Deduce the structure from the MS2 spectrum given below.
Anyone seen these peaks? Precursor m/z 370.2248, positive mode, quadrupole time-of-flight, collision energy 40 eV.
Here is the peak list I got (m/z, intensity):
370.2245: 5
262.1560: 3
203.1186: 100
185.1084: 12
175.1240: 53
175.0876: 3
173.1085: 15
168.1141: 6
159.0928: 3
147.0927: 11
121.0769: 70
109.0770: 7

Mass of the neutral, [M+H]+ basis: 370.2248 - 1.0073 = 369.2175 Da
Within 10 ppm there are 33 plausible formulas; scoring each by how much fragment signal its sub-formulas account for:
C17H28FN5O3 -0.3 ppm, 96%
C20H27N5O2 +2.8 ppm, 100%
C15H25F2N9 -7.0 ppm, 96%
C18H26F3N5 +9.5 ppm, 96%
A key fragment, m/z 168.1141, matches C8H14N3O+ derived from C20H27N5O2 and has no counterpart in C15H25F2N9.
The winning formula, C20H27N5O2, shows a +2.8 ppm deviation and RDBE 10.
Main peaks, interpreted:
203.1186 C12H15N2O+, loss of C8H13N3O
185.1084 C12H13N2+, loss of C8H15N3O2
175.1240 C11H15N2+, loss of C9H13N3O2
173.1085 C11H13N2+, loss of C9H15N3O2
168.1141 C8H14N3O+, loss of C12H14N2O
147.0927 C9H11N2+, loss of C11H17N3O2
121.0769 C7H9N2+, loss of C13H19N3O2
109.0770 C6H9N2+, loss of C14H19N3O2
Rough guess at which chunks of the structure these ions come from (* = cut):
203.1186 *C(=O)C1CCN(c2ccc(C)cn2)CC1
175.1240 *C1CCN(c2ccc(C)cn2)CC1
173.1085 *C1CCN(c2ccc(C)cn2)CC1
168.1141 *N1CCC(c2nc(C)no2)CC1
This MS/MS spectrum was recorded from Cc1ccc(N2CCC(C(=O)N3CCC(c4nc(C)no4)CC3)CC2)nc1, which has the formula C20H27N5O2.
